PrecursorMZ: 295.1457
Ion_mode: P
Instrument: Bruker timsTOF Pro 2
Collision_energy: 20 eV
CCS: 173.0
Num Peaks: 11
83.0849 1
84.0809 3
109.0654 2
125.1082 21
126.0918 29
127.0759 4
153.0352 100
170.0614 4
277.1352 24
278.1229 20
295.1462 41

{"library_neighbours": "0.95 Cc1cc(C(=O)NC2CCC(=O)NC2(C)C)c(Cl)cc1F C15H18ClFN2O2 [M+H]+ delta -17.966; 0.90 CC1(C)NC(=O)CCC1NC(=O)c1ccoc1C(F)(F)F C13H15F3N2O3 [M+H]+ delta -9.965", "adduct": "[M+H]+", "candidate_formulas": "C17H23ClO2 (-0.8 ppm), C15H19FN2O3 (+1.5 ppm), C10H23ClN6S (-3.1 ppm), C15H22ClF3 (+7.5 ppm); 26 CHNOPSFCl formulas within 10 ppm", "formula": "C15H19FN2O3", "fragments": "277.1352 C15H18FN2O2+; 170.0614 C8H9FNO2+; 153.0352 C8H6FO2+; 126.0918 C7H12NO+; 125.1082 C7H13N2+", "diagnostic_ions": "84.0809 = tetrahydropyridinium (piperidine type)", "groups": "amide; lactam; alcohol; benzene ring; aryl fluoride", "smiles": "C1(=O)CCC(NC(=O)c2ccc(CO)c(F)c2)C(C)(C)N1", "name": "N-(2,2-dimethyl-6-oxopiperidin-3-yl)-3-fluoro-4-(hydroxymethyl)benzamide"}
